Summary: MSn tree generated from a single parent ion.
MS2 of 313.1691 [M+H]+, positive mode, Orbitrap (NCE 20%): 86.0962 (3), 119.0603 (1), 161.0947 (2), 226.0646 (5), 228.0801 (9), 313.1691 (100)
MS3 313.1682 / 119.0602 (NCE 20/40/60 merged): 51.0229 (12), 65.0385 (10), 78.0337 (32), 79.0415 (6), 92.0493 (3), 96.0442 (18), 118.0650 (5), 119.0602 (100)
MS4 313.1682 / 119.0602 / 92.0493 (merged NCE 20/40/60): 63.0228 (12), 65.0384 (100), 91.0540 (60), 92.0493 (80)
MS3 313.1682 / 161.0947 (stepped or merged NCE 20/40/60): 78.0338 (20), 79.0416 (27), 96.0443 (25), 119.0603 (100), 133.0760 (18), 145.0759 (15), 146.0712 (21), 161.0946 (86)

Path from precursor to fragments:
C14H25N4O2S+, minus C7H18N2O2S gives C7H7N2+, minus CHN gives C6H6N+
C14H25N4O2S+, minus C5H14NO2S gives C9H11N3+
Q: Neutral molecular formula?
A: C14H24N4O2S
Q: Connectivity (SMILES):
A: CCNS(=O)(=O)c1cccnc1N1CCN(C(C)C)CC1
Q: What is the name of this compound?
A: N-ethyl-2-(4-isopropyl-1-piperazinyl)-3-pyridinesulfonamide
